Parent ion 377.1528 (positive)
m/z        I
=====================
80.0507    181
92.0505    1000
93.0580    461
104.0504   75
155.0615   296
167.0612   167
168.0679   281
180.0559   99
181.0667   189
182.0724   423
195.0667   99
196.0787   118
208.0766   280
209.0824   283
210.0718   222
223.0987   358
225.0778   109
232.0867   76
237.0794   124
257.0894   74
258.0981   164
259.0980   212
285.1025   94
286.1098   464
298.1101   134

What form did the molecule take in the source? [M+H]+. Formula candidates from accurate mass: C20H17FN6O (+2.0 ppm), C12H21FN8O3S (+3.7 ppm), C17H21FN6OS (-7.0 ppm); 106 CHNOPSFCl formulas within 10 ppm. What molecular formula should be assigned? C20H17FN6O. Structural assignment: O=C(NCCF)c1cc(-c2cccnc2)nc2c1cnn2Cc1cccnc1. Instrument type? Bruker timsTOF Pro 2. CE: 60 eV. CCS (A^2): 194.9.
